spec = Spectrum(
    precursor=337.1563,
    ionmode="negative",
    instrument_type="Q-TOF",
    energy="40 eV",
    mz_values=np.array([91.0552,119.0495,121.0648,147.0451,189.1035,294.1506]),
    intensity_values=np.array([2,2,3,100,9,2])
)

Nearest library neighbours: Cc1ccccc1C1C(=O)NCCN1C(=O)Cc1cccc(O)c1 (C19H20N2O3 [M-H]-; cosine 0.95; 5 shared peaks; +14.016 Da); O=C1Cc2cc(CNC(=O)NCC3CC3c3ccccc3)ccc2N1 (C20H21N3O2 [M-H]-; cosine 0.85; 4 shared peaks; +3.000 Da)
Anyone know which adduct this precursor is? [M-H]-
Molecular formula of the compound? C20H22N2O3
Determine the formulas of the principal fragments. 189.1035 C11H13N2O-; 147.0451 C9H7O2-
Best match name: 4-[2-(3-hydroxy-4-methylphenyl)acetyl]-3-(3-methylphenyl)piperazin-2-one
In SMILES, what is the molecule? Cc1cccc(C2C(=O)NCCN2C(=O)Cc2ccc(C)c(O)c2)c1
